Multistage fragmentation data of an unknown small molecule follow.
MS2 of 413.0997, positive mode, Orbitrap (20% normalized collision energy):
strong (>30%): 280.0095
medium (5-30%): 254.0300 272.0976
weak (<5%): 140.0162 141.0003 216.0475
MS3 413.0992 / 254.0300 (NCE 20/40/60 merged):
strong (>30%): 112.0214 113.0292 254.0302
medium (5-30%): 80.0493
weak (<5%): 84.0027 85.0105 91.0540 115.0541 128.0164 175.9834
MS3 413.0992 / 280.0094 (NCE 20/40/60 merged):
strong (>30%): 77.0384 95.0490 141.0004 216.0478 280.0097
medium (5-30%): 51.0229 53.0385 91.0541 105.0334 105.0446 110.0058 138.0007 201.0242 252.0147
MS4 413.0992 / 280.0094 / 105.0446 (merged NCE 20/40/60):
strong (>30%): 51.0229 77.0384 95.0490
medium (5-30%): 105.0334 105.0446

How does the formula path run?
C21H21N2O3S2+, minus C10H9NO gives C11H12NO2S2+
C21H21N2O3S2+, minus C9H11N gives C12H10NO3S2+
Question: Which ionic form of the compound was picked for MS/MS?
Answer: [M+H]+
Question: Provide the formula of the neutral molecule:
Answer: C21H20N2O3S2
Question: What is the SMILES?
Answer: CN(c1ccsc1C(=O)Nc1ccc2c(c1)CCC2)S(=O)(=O)c1ccccc1
